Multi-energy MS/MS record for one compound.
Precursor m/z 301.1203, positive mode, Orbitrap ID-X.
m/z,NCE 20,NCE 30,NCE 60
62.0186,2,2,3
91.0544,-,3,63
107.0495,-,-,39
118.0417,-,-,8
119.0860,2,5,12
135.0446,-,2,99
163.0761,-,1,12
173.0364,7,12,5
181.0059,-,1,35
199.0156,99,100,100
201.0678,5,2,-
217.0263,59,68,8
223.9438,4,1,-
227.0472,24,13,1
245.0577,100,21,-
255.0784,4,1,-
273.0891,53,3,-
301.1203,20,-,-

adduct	[M+H]+
fragments	273.0891 C12H18O5P+, 245.0577 C10H14O5P+, 227.0472 C10H12O4P+, 163.0761 C10H11O2+, 135.0446 C8H7O2+, 119.0860 C9H11+, 107.0495 C7H7O+, 91.0544 C7H7+
formula	C14H21O5P
smiles	CCOC(=O)c1ccc(CP(=O)(OCC)OCC)cc1
